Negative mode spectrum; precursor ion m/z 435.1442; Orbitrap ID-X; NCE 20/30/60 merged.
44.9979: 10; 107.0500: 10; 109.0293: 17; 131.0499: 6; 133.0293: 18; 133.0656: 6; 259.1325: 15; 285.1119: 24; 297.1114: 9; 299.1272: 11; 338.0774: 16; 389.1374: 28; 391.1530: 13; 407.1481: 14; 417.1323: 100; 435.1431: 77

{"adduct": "[M-H]-", "formula": "C25H24O7", "precursor_ion": "C25H23O7-", "fragments": "417.1323 C25H21O6-, 389.1374 C24H21O5-, 285.1119 C17H17O4-", "class": "Isoflavonoids / Isoflavans", "np_class": "Shikimates and Phenylpropanoids / Isoflavonoids / Coumaronochromones", "smiles": "CC(C)=CCc1c2c(c(O)c3c1OC1Oc4cc(O)ccc4C1(O)C3=O)C=CC(C)(C)O2", "name": "Erysenegalensein J", "reported_from": "Erythrina senegalensis"}
